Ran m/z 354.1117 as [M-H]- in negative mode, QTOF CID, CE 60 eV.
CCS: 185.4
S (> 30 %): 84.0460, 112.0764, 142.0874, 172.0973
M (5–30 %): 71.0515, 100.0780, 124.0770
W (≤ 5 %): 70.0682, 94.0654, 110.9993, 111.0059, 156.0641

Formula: C17H22ClNO5. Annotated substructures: carboxylic acid; amide; benzene ring; aryl chloride. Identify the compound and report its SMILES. O=C(O)CCN(C(=O)COCc1ccccc1Cl)C1CCOCC1.
